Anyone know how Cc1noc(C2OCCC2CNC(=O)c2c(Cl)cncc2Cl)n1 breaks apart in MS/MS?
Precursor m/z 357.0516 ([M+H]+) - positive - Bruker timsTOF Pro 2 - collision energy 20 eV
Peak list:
large (>30%): 83.050, 357.052
medium (5-30%): 155.082, 167.082, 273.020
small (<5%): 173.951, 202.978, 339.041
